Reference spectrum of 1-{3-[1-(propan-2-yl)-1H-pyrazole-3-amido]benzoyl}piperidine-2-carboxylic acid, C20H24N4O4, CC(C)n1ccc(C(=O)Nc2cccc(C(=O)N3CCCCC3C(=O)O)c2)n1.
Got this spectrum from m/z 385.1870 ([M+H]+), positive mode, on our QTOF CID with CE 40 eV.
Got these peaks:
over 30%: 256.1088 [C14H14N3O2+]
5 to 30%: 95.0247 [C4H3N2O+]; 120.0450 [C7H6NO+]; 137.0715 [C7H9N2O+]; 161.0713 [C9H9N2O+]; 186.0669 [C10H8N3O+]; 200.1188 [C12H14N3+]; 210.1034 [C13H12N3+]
Ion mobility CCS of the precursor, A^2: 201.3
